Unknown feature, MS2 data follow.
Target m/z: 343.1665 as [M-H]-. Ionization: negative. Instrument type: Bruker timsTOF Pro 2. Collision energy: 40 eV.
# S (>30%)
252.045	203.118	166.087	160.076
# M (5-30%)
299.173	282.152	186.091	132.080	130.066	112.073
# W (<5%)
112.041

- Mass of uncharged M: 344.1736
- Give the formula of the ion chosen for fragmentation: C19H23N2O4-
- Identify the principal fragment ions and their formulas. 282.152 C18H20NO2-, 166.087 C9H12NO2-, 160.076 C10H10NO-, 130.066 C9H8N-, 112.041 C5H6NO2-
- formula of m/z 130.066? C9H8N-
- Mass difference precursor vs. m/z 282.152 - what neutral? CH3NO2
- Based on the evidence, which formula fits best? C19H24N2O4
- What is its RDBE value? 9
- Key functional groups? carboxylic acid; amide; benzene ring
- Any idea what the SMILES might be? CC(NC(=O)C1CCCC1)C(=O)N1CCc2c(cccc2C(=O)O)C1
